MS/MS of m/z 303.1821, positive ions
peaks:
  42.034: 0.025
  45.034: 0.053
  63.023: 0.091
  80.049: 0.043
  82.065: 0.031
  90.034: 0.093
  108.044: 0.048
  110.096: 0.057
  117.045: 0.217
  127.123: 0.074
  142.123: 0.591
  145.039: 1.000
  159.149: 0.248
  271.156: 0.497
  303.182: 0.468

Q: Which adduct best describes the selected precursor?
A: [M+H]+
Q: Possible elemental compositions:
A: C8H24ClFN8O (+0.9 ppm), C16H22N4O2 (+1.8 ppm), C13H23FN4O3 (-2.0 ppm); 10 CHNOPSFCl formulas within 5 ppm
Q: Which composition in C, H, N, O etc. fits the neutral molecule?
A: C16H22N4O2
Q: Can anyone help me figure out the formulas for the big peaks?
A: 271.156 C15H19N4O+, 159.149 C8H19N2O+, 145.039 C8H5N2O+, 142.123 C8H16NO+, 117.045 C7H5N2+
Q: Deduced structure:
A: COCC1(CNC(=O)c2c[nH]c3ncccc23)CCNCC1
Q: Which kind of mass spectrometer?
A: Orbitrap ID-X, MSn scans merged into one pseudo-MS2
Q: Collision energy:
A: merged NCE 20/30/40/60
